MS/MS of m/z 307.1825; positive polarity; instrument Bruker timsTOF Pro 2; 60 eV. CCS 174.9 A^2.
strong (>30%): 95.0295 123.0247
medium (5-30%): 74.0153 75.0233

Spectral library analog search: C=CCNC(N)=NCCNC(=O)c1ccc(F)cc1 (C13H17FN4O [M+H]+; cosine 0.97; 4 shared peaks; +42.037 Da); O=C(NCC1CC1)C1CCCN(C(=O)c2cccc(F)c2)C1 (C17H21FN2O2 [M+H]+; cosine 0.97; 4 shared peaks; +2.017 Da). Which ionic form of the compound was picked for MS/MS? [M+H]+. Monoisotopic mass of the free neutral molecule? 306.1744. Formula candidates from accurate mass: C10H23FN8S (+0.6 ppm), C17H23FN2O2 (+2.8 ppm), C17H26N2OS (-4.4 ppm), C20H22N2O (+6.6 ppm); 19 CHNOPSFCl formulas within 10 ppm. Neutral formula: C17H23FN2O2. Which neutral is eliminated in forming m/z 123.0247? C10H20N2O. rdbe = 7. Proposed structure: CC(C)CNC(=O)C1CCN(C(=O)c2cccc(F)c2)CC1.
